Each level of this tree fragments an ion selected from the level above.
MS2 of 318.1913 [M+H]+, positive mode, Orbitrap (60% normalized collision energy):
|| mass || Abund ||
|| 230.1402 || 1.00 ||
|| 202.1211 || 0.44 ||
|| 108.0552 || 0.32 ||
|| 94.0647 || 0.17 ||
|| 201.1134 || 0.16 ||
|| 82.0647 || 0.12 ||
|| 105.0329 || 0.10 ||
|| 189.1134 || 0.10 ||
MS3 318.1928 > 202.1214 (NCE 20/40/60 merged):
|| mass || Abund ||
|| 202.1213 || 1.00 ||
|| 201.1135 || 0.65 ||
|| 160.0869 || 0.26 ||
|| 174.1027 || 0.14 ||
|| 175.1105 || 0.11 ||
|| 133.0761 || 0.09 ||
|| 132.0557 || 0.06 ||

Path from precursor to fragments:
C16H24N5O2+ -(C5H10NO2)-> C11H14N4+
formula	C16H23N5O2
smiles	CC(C)OCC(=O)Nc1c(-c2cnn(C)c2)nc2n1CCCC2
